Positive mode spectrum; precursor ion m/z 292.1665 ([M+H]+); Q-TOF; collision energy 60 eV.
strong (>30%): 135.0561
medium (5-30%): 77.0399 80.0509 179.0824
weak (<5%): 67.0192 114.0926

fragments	179.0824 C9H11N2O2+; 135.0561 C7H7N2O+; 77.0399 C6H5+
formula	C15H21N3O3
rdbe	7
groups	amide; pyrazole
smiles	CC1Cc2c(C(=O)N3CC4(CCCO4)C3)n[nH]c2C(C)O1
